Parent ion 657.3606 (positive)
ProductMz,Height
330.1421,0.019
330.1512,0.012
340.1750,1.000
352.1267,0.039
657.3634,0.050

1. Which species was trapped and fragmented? [2M+Na]+
2. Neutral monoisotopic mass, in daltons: 317.1852
3. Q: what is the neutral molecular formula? C16H23N5O2
4. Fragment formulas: 340.1750 C16H23N5NaO2+
5. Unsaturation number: 8
6. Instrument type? Bruker timsTOF Pro 2
7. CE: 20 eV
8. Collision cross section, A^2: 252.3
